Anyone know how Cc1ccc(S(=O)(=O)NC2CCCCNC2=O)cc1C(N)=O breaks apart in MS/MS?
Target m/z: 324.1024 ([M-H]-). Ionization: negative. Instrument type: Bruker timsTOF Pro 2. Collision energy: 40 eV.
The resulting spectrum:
{"MZ": [134.0610,198.0235,170.0281,155.0173,213.0341,324.1031,281.0978,127.0874,91.0558,106.0665,150.0556,253.1010], "RelativeIntensity": [1.00,0.81,0.44,0.35,0.33,0.08,0.06,0.05,0.03,0.03,0.03,0.03], "ann": ["C8H8NO-","C8H8NO3S-","C7H8NO2S-","C7H7O2S-","C8H9N2O3S-","C14H18N3O4S-","C13H17N2O3S-","C6H11N2O-","C7H7-","C7H8N-","","C12H17N2O2S-"]}
